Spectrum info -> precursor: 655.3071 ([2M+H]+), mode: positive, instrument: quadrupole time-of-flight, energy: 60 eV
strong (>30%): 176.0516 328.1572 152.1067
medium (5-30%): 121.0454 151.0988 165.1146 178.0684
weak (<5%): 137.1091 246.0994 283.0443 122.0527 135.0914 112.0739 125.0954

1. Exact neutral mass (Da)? 327.1495
2. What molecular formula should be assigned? C17H18FN5O
3. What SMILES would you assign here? CCc1nnc2n1CCN(Cc1ncc(-c3ccc(F)cc3)o1)C2
4. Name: 2-({3-ethyl-5H,6H,7H,8H-[1,2,4]triazolo[4,3-a]pyrazin-7-yl}methyl)-5-(4-fluorophenyl)-1,3-oxazole
